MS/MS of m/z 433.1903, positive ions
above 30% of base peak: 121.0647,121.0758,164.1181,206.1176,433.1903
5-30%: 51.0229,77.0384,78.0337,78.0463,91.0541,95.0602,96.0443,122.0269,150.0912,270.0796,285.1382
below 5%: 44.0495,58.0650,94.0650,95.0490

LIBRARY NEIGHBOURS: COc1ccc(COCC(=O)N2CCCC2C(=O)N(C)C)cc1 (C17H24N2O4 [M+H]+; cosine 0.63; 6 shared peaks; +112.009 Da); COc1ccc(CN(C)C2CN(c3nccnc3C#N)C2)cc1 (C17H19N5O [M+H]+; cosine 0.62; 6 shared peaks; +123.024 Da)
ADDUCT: [M+H]+
CANDIDATE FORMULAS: C13H24N10O7 (+0.2 ppm), C21H28N4O4S (-0.2 ppm), C17H36O8S2 (-4.9 ppm); 84 CHNOPSFCl formulas within 5 ppm
FORMULA: C21H28N4O4S
FRAGMENTS: 270.0796 C12H16NO4S+, 206.1176 C12H16NO2+, 164.1181 C9H14N3+, 121.0758 C7H9N2+, 121.0647 C8H9O+, 95.0602 C5H7N2+, 78.0463 C6H6+, 78.0337 C5H4N+
SMILES: COc1ccc(CC(=O)NCCCS(=O)(=O)N2CCN(c3ccccn3)CC2)cc1
INSTRUMENT: Orbitrap ID-X, MSn scans merged into one pseudo-MS2
COLLISION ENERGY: stepped or merged NCE 20/30/40/60
